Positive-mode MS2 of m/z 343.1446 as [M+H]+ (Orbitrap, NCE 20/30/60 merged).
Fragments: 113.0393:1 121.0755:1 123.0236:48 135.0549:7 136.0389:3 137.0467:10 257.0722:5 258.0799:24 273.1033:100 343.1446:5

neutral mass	342.1380
precursor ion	C19H20FN2O3+
fragments	273.1033 C15H14FN2O2+, 258.0799 C14H11FN2O2+, 257.0722 C14H10FN2O2+, 137.0467 C7H7NO2+, 135.0549 C7H7N2O+, 123.0236 C7H4FO+
formula	C19H19FN2O3
rdbe	11
groups	amide; lactam; benzene ring; aryl fluoride
smiles	C1Oc2cc(NC(=O)c3cccc(F)c3)ccc2N(C)C(=O)C1(C)C
